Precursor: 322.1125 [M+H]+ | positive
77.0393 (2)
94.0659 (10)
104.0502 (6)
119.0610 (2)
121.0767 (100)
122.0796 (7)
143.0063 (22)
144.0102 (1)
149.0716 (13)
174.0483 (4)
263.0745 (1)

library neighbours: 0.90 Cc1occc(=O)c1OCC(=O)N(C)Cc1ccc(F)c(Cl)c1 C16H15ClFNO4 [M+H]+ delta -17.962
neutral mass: 321.1044
candidate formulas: C17H15N5S (+1.3 ppm), C16H17ClFN3O (+2.5 ppm), C11H23ClF2NO3P (-6.2 ppm), C9H14ClF2N9 (+7.3 ppm), C13H17F2NO6 (+8.8 ppm); 51 CHNOPSFCl formulas within 10 ppm
formula: C16H17ClFN3O
fragments: 174.0483 C8H10ClFN+, 149.0716 C8H9N2O+, 143.0063 C7H5ClF+
smiles: C(c1c(F)cccc1Cl)N(C)C(=O)C1CCCc2[nH]cnc21
instrument: Bruker timsTOF Pro 2
collision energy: 40 eV
ccs: 174.2
